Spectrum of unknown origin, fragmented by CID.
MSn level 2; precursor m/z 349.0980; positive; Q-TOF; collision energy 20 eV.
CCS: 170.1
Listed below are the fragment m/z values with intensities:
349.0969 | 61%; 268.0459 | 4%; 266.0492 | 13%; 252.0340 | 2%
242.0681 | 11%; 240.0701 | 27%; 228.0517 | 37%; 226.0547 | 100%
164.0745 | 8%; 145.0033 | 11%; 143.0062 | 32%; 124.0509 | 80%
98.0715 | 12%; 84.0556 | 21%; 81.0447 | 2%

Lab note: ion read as [M+H]+, so M = 349.0980 - 1.0073 = 348.0907 Da.
Only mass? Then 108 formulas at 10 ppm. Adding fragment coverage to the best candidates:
C12H17FN4O5S +1.0 ppm, 97%
C15H14ClFN6O +1.6 ppm, 99%
C14H14FN6O2P +2.1 ppm, 100%
C13H13FN8OS -2.8 ppm, 99%
C15H13F5N2O2 +2.9 ppm, 96%
Coverage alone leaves C15H14ClFN6O and C14H14FN6O2P tied. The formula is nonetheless C15H14ClFN6O (+1.6 ppm, RDBE 11).
Peak-by-peak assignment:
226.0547 C10H10ClFN3+, loss of C5H5N3O
143.0062 C7H5ClF+, loss of C8H10N6O
124.0509 C5H6N3O+, loss of C10H9ClFN3
98.0715 C4H8N3+, loss of C11H7ClFN3O
84.0556 C3H6N3+, loss of C12H9ClFN3O
Assigned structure Cc1n[nH]cc1NC(=O)Nc1ccnn1Cc1ccc(Cl)c(F)c1; molecular formula C15H14ClFN6O.
